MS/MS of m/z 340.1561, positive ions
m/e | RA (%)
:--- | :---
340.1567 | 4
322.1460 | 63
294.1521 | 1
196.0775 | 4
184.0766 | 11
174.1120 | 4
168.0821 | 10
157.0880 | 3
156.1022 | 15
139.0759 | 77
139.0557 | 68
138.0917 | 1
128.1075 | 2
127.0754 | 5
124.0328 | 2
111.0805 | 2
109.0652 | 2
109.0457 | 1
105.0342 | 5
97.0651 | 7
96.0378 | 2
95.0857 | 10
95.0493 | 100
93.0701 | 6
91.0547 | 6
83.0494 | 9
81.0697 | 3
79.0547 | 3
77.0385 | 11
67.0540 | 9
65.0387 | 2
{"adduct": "[M+H]+", "candidate_formulas": "C18H26FNS2 (-0.7 ppm), C17H22FNO5 (+1.8 ppm), C13H27ClN3O3P (+2.9 ppm), C15H21F4NO3 (+9.0 ppm); 45 CHNOPSFCl formulas within 10 ppm", "formula": "C17H22FNO5", "fragments": "322.1460 C17H21FNO4+; 184.0766 C9H11FNO2+; 168.0821 C9H11FNO+; 156.1022 C8H14NO2+; 139.0759 C8H11O2+; 139.0557 C8H8FO+; 95.0493 C6H7O+; 77.0385 C6H5+", "neutral_losses": "H2O (water) to 322.1460", "smiles": "O=C(Cc1ccc(OC)c(F)c1)NCC(C(=O)O)C1CCOCC1", "name": "3-[2-(3-fluoro-4-methoxyphenyl)acetamido]-2-(oxan-4-yl)propanoic acid", "instrument": "Bruker timsTOF Pro 2", "collision_energy": "20/40/60 eV combined", "ccs": "176.8"}
